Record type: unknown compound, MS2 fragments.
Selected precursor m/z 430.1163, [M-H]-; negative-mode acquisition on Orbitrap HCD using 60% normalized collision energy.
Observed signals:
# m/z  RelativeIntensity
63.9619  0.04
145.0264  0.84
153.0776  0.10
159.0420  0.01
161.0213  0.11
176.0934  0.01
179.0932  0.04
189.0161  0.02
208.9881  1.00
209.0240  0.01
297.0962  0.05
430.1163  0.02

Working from [M-H]-: M = 430.1163 + 1.0073 = 431.1236 Da.
Mass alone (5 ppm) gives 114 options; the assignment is C17H20F3N5O3S, error -0.7 ppm, RDBE 9.
Assigned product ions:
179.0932 C8H11N4O-, loss of C9H8F3NO2S
145.0264 C7H4F3-, loss of C10H15N5O3S
63.9619 O2S-, loss of C17H19F3N5O
Observed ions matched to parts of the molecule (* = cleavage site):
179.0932 *Nc1cnc(N2CCOCC2)nc1*
145.0264 *c1cccc(C(F)(F)F)c1
The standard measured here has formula C17H20F3N5O3S and structure C1CN(c2ncc(NS(=O)(=O)c3cccc(C(F)(F)F)c3)c(N(C)C)n2)CCO1.
